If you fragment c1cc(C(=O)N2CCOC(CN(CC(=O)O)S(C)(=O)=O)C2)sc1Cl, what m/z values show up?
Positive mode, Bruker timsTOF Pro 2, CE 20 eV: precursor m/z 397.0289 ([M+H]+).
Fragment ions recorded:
strong (>30%): 397.030 [C13H18ClN2O6S2+] 207.081 [C7H15N2O3S+] 144.952 [C5H2ClOS+]
medium (5-30%): 122.027 [C3H8NO2S+] 351.029 [C12H16ClN2O4S2+]
weak (<5%): 98.060 [C5H8NO+] 353.018
